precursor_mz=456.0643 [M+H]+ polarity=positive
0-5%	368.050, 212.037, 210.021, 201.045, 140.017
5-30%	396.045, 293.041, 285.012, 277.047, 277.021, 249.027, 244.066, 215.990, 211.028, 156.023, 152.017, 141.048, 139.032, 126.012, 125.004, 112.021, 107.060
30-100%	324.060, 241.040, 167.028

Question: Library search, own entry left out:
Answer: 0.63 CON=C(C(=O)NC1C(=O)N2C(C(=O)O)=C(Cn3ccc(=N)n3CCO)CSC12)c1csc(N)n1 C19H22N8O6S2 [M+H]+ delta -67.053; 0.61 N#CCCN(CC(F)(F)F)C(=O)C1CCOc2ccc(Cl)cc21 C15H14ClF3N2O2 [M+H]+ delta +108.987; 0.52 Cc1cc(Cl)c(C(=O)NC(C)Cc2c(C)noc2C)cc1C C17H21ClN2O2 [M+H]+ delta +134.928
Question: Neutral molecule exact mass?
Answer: 455.0569
Question: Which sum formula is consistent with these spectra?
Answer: C16H17N5O7S2
Question: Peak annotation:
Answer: 167.028 C7H7N2OS+; 156.023 C5H6N3OS+; 112.021 C5H6NS+
Question: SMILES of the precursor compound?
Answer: CON=C(C(=O)NC1C(=O)N2C(C(=O)O)=C(COC(C)=O)CSC12)c1csc(N)n1
Question: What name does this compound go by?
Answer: cefotaxime
Question: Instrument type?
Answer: Orbitrap ID-X
Question: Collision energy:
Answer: NCE 15
